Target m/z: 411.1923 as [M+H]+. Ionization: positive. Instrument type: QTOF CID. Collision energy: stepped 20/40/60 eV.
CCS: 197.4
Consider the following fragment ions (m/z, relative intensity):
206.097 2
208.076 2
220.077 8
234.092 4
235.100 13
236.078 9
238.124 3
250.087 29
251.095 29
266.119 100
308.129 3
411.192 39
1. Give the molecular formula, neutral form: C23H26N2O5
2. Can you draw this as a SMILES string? COc1ccc(-c2[nH]c3ccccc3c2CCC(=O)NC2COCC2O)c(OC)c1
